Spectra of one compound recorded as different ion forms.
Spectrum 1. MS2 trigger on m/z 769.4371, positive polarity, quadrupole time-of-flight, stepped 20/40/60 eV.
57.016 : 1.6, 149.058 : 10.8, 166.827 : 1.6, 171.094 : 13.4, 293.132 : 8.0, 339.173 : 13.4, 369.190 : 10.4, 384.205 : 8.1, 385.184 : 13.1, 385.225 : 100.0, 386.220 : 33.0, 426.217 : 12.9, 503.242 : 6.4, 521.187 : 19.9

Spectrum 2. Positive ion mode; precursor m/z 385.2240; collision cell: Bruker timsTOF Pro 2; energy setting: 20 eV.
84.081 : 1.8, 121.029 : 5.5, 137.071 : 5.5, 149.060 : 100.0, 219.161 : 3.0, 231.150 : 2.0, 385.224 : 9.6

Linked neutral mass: 384.2149 from 769.4371 as [2M+H]+, 384.2167 from 385.2240 as [M+H]+
- Elemental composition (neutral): C21H28N4O3
- Fragment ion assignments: from the [M+H]+ precursor, 149.060 C9H9O2+, 137.071 C7H9N2O+, 121.029 C7H5O2+
- Tentative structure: CCCn1cc(C(=O)NC2CCN(C(=O)c3ccc(OCC)cc3)CC2)cn1
